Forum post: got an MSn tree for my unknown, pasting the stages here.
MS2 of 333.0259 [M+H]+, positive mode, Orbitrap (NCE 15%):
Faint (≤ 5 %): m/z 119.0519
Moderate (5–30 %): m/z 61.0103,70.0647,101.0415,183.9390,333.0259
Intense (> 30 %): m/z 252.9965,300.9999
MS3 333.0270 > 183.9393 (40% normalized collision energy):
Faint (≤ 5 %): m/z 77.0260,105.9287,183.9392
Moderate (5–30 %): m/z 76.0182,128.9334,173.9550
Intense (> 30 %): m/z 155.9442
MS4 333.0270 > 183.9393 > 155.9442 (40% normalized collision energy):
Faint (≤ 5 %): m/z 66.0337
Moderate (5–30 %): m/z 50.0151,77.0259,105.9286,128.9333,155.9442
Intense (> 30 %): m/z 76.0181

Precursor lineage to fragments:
C12H18BrN2O2S+ -(C6H15NOS)-> C6H3BrNO+ -(CO)-> C5H3BrN+
From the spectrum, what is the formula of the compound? C12H17BrN2O2S. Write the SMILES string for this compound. COC(CCSC)CNC(=O)c1cncc(Br)c1.
